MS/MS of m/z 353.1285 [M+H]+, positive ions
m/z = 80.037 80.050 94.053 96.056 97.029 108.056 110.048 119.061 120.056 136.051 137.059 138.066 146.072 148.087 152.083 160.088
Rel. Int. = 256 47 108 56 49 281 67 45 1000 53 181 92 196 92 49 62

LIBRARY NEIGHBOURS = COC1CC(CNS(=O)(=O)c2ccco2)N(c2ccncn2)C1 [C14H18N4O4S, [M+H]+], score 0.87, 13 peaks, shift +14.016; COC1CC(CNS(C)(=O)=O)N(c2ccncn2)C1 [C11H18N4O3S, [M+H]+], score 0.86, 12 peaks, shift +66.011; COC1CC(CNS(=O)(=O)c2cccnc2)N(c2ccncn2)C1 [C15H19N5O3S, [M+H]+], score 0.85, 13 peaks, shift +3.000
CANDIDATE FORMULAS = C15H20N4O4S (+2.0 ppm), C14H23Cl2FN4O (-5.9 ppm), C17H18F2N2O4 (-6.4 ppm), C12H21F5N2O2S (-9.0 ppm); 88 CHNOPSFCl formulas within 10 ppm
FORMULA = C15H20N4O4S
PRECURSOR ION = C15H21N4O4S+
FRAGMENTS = 160.088 C9H10N3+; 148.087 C8H10N3+; 146.072 C8H8N3+; 138.066 C6H8N3O+; 120.056 C6H6N3+; 108.056 C5H6N3+; 96.056 C4H6N3+; 80.037 C4H4N2+
SMILES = COC1CC(CNS(=O)(=O)c2ccc(C)o2)N(c2ccncn2)C1
INSTRUMENT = Bruker timsTOF Pro 2
COLLISION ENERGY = 60 eV
CCS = 178.6
